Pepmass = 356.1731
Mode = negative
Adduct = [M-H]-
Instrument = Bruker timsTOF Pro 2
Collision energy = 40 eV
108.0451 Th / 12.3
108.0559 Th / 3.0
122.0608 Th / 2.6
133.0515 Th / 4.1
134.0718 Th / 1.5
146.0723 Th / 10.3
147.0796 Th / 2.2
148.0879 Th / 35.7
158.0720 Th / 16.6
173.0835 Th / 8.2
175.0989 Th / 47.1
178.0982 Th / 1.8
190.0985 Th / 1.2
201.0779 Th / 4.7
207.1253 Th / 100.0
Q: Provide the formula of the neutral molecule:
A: C18H23N5O3
Q: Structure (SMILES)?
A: COC1CC(c2nc(C3CC3)n[nH]2)N(C(=O)Cn2ccc(C)cc2=O)C1
